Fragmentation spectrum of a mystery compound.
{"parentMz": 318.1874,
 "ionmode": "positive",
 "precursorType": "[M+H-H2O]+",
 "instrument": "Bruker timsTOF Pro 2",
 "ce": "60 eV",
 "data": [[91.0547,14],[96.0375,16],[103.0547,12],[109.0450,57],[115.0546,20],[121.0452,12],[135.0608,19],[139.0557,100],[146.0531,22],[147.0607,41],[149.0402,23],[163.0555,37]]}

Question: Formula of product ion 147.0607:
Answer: C10H8F+
Question: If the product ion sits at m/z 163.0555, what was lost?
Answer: C9H17NO
Question: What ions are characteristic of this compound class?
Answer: 109.0450 = fluorobenzyl; 91.0547 = benzyl/tropylium
Question: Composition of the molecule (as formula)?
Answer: C19H26FNO3
Question: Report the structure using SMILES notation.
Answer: COc1cccc(C2CCN(C(=O)CC(C)(O)C3CC3)CC2)c1F
